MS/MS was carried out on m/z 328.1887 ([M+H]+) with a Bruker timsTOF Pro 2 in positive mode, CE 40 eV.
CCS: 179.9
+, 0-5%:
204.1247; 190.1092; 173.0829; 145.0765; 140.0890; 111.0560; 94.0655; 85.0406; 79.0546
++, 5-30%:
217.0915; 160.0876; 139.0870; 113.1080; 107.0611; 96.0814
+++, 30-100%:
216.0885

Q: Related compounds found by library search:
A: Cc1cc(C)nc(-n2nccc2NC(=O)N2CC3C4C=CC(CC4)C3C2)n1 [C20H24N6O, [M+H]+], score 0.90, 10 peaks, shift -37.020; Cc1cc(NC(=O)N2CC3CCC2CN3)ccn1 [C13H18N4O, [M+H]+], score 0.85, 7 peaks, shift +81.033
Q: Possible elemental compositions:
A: C13H30FN3OS2 (0.0 ppm), C13H22FN7O2 (-1.5 ppm), C16H21N7O (+2.0 ppm); 31 CHNOPSFCl formulas within 10 ppm
Q: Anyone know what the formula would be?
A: C16H21N7O
Q: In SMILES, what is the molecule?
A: Cc1cc(C)nc(-n2nccc2NC(=O)N2CC3CCC2CN3)n1
